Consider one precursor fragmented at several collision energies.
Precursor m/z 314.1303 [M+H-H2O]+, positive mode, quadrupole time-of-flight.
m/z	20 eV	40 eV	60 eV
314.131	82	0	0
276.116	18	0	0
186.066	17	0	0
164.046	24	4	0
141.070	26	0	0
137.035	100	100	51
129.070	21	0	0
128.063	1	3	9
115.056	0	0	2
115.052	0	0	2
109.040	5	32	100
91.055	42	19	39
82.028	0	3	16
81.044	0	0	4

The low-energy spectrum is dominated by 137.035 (C6H5N2O2+), the high-energy spectrum by 109.040 (C5H5N2O+).
Best-fit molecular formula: C17H18FN3O3. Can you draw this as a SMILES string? Cn1ncc(C(=O)O)c1C(=O)N1CC(F)C(Cc2ccccc2)C1.
